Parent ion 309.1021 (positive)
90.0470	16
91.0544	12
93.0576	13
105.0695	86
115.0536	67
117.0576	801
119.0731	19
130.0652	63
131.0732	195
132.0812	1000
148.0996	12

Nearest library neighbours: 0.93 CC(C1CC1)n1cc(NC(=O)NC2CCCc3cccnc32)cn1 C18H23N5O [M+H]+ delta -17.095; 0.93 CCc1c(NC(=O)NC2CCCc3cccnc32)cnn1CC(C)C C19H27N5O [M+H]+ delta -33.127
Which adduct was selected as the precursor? [M+H]+
Formula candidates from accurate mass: C13H16N4O3S (+1.7 ppm), C12H18ClFN2O4 (+3.0 ppm), C9H15F2N6O2P (-4.5 ppm), C14H17N2O4P (+7.2 ppm), C10H18Cl2N6O (+9.4 ppm); 54 CHNOPSFCl formulas within 10 ppm
Which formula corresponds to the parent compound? C13H16N4O3S
Write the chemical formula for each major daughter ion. 132.0812 C9H10N+; 131.0732 C9H9N+; 130.0652 C9H8N+; 117.0576 C8H7N+; 115.0536 C9H7+; 105.0695 C8H9+
If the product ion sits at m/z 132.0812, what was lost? C4H7N3O3S
Assigned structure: Cc1onc(N)c1S(=O)(=O)NCc1ccc2c(c1)CNC2
MS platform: Bruker timsTOF Pro 2
CE: 40 eV
Collision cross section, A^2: 160.8
